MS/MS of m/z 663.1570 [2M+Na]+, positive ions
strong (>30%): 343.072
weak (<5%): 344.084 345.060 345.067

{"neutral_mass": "320.0831", "formula": "C15H16N2O4S", "precursor_ion": "C30H32N4NaO8S2+", "rdbe": "9", "instrument": "Bruker timsTOF Pro 2", "collision_energy": "20 eV", "ccs": "237.1"}
